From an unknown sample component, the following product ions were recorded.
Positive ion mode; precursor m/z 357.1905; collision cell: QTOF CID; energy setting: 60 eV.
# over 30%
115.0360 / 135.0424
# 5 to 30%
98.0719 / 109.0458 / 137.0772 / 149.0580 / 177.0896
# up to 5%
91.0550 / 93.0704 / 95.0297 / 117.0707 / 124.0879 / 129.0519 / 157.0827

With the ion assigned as [M+H]+, the free molecule has mass 357.1905 - 1.0073 = 356.1832.
Taking C17H23F3N4O from the 50 candidates at 10 ppm (+2.3 ppm error, RDBE 7).
Here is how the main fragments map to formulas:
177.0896 C9H12F3+, loss of C8H12N4O
157.0827 C9H11F2+, loss of C8H13FN4O
149.0580 C7H8F3+, loss of C10H16N4O
135.0424 C6H6F3+, loss of C11H18N4O
98.0719 C4H8N3+, loss of C13H16F3NO
93.0704 C7H9+, loss of C10H15F3N4O
Rough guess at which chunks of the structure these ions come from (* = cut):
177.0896 *C1C2CCC(CC2)C1C(F)(F)F
98.0719 *n1nc(C)nc1C
Taken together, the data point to Cc1nc(C)n(C2CN(C(=O)C3C4CCC(CC4)C3C(F)(F)F)C2)n1 (C17H23F3N4O).
Chiral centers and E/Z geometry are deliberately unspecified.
